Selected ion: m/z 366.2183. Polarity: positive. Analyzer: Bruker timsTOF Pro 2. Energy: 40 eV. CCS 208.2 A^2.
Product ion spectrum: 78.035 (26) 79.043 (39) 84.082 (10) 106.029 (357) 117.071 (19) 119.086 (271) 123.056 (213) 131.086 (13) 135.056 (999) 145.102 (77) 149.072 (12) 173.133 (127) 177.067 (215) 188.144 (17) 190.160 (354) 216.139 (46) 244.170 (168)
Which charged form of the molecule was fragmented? [M+H]+
Proposed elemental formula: C22H27N3O2
Please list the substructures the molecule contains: amide; benzene ring; pyridine; piperidine
Translate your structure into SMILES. CCc1ccc(C2CCCN(C(=O)CCNC(=O)c3ccncc3)C2)cc1
